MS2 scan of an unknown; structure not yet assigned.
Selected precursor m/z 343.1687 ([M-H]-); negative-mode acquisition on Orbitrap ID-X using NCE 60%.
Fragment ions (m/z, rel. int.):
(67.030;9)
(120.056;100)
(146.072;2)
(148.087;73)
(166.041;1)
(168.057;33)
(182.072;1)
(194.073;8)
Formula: C17H21FN6O
Smiles: Cc1nc(N2CCN(c3cc(C4CCC4)ncn3)CC2)[nH]c(=O)c1F
